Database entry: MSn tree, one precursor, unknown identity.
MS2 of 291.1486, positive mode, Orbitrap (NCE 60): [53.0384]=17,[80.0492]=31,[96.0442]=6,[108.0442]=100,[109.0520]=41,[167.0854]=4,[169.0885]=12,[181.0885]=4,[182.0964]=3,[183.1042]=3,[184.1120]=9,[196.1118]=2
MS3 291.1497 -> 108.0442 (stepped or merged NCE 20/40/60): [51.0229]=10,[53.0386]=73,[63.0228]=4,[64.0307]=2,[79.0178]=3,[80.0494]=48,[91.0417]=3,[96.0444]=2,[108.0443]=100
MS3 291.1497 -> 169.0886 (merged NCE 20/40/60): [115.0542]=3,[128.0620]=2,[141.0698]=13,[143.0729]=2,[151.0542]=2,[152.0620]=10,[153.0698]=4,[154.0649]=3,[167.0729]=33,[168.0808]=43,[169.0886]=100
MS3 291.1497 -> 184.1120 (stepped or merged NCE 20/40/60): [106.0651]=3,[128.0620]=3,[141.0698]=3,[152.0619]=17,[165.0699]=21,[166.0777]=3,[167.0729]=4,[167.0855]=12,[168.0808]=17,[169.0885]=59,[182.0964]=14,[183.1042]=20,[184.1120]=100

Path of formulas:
C19H19N2O+ -(C13H13N)-> C6H6NO+
C19H19N2O+ -(C7H8NO)-> C12H11N+
C19H19N2O+ -(C6H5NO)-> C13H14N+
ADDUCT: [M+H]+
FORMULA: C19H18N2O
SMILES: Cc1ccc(-c2ccccc2)cc1NCc1ccc(=O)[nH]c1
